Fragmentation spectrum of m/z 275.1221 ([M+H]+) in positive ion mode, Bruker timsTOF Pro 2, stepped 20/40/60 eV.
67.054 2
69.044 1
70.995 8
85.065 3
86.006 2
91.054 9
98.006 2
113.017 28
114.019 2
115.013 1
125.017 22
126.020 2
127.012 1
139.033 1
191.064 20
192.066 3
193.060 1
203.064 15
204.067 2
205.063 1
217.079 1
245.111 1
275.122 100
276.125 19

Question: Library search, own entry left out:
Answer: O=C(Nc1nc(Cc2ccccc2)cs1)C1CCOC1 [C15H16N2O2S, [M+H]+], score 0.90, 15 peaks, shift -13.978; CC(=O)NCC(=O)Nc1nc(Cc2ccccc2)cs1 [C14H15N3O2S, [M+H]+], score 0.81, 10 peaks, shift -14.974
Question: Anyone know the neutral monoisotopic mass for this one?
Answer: 274.1140
Question: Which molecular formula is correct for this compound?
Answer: C15H18N2OS
Question: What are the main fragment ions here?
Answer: 203.064 C11H11N2S+; 191.064 C10H11N2S+; 125.017 C5H5N2S+; 113.017 C4H5N2S+; 91.054 C7H7+
Question: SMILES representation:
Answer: n1c(Cc2ccccc2)csc1NC1CCOCC1
